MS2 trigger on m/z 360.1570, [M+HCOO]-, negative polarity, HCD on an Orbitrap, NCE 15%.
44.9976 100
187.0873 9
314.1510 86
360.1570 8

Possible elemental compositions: C11H27Cl2N5O (-1.5 ppm), C17H21N3O3 (+1.6 ppm), C14H25ClF3NO (+3.6 ppm), C15H26NO4P (-3.6 ppm); 17 CHNOPSFCl formulas within 5 ppm
What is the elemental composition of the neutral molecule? C17H21N3O3
What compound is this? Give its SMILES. O=C(NCC1CCCO1)Nc1cc2c3c(c1)CCN3C(=O)CC2
